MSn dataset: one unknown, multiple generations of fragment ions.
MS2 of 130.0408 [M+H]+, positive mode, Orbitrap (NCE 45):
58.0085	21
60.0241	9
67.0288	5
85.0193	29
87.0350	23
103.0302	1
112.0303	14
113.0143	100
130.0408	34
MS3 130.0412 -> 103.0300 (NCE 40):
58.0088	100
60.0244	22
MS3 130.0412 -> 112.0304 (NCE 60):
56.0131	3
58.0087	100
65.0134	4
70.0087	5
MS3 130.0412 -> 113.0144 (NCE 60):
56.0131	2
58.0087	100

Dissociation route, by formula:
C4H5FN3O+ -(CHN)-> C3H4FN2O+
C4H5FN3O+ -(H2O)-> C4H3FN3+
C4H5FN3O+ -(H3N)-> C4H2FN2O+
MolecularFormula:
C4H4FN3O
What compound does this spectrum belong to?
5-Fluorocytosine
Assigned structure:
Nc1[nH]c(=O)ncc1F
